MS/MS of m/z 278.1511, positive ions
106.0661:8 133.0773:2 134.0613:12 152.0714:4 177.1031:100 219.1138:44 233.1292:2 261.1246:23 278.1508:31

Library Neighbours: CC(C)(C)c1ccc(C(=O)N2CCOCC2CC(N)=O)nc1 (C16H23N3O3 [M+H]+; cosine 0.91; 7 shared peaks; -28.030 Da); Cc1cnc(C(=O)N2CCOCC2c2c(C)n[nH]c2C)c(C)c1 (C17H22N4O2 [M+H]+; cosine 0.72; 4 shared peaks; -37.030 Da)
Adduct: [M+H]+
Candidate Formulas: C11H20FN3O4 (+0.1 ppm), C14H19N3O3 (+4.3 ppm), C12H21F2N3S (+5.0 ppm), C11H23N3O3S (-7.9 ppm), C11H20F5NO (-9.7 ppm); 13 CHNOPSFCl formulas within 10 ppm
Formula: C14H19N3O3
Fragments: 261.1246 C14H17N2O3+, 219.1138 C12H15N2O2+, 177.1031 C10H13N2O+
Smiles: Cc1cnc(C(=O)N2CCOCC2CC(N)=O)c(C)c1
Instrument: Bruker timsTOF Pro 2
Collision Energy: 20 eV
